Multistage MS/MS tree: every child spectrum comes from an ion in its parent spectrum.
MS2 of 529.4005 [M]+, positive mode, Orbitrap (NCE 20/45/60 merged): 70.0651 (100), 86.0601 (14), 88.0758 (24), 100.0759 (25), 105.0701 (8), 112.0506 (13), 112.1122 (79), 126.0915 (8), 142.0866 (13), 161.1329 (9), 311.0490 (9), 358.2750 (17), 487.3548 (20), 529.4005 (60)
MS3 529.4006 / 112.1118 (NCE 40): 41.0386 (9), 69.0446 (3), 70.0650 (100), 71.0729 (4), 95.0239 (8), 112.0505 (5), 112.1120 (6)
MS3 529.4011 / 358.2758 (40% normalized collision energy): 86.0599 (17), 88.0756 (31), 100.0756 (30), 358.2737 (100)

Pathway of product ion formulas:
C32H53N2O4+, minus C25H39NO4 gives C7H14N+
C32H53N2O4+, minus C9H17NO2 gives C23H36NO2+
Candidate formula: C32H53N2O4+. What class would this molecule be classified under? Steroids and steroid derivatives / Steroid esters. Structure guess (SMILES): C=CC[N+]1(C2CC3C4CCC5CC(O)C(N6CCOCC6)CC5(C)C4CCC3(C)C2OC(C)=O)CCCC1. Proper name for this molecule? Rocuronium.
